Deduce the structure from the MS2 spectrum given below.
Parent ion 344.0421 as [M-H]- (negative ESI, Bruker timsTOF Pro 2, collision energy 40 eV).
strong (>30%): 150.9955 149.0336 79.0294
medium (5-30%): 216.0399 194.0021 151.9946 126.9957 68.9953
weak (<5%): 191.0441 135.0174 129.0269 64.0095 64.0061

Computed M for [M-H]-: 344.0421 + 1.0073 = 345.0494
Taking C14H11ClF3N3O2 from the 104 candidates at 10 ppm (+0.5 ppm error, RDBE 9).
Assign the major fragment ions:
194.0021 C9H5ClNO2-, loss of C5H5F3N2
191.0441 C7H6F3N2O-, loss of C7H4ClNO
150.9955 C8H4ClO-, loss of C6H6F3N3O
149.0336 C5H4F3N2-, loss of C9H6ClNO2
129.0269 C5H3F2N2-, loss of C9H7ClFNO2
126.9957 C6H4ClO-, loss of C8H6F3N3O
79.0294 C4H3N2-, loss of C10H7ClF3NO2
68.9953 CF3-, loss of C13H10ClN3O2
Annotation: Cn1nc(C(F)(F)F)cc1C(=O)NC1COc2c(Cl)cccc21, C14H11ClF3N3O2
